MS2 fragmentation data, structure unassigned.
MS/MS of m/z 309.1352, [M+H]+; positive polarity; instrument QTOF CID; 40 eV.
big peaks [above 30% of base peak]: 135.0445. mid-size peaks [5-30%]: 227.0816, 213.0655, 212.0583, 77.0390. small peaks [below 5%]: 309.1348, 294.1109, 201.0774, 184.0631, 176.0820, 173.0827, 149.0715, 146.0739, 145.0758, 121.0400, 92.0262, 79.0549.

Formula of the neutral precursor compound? C17H16N4O2
Propose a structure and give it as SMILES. COc1ccccc1C(=O)Nc1cnccc1-n1cc(C)cn1
